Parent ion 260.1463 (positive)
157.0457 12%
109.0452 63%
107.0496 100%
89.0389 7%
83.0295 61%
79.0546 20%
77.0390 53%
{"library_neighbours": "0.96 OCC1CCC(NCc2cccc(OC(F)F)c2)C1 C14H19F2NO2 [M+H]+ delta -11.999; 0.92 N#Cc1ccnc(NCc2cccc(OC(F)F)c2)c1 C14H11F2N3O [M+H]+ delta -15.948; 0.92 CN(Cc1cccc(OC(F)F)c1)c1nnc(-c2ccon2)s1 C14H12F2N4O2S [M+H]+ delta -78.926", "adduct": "[M+H]+", "candidate_formulas": "C13H19F2NO2 (+2.5 ppm), C8H20ClF2N5 (+5.8 ppm), C13H22FNOS (-6.1 ppm); 9 CHNOPSFCl formulas within 10 ppm", "formula": "C13H19F2NO2", "precursor_ion": "C13H20F2NO2+", "fragments": "157.0457 C8H7F2O+, 109.0452 C7H6F+, 107.0496 C7H7O+, 79.0546 C6H7+, 77.0390 C6H5+", "groups": "alcohol, tertiary amine, benzene ring", "smiles": "CC(C)N(CCO)Cc1cccc(OC(F)F)c1", "instrument": "Bruker timsTOF Pro 2", "collision_energy": "60 eV", "ccs": "154.7"}
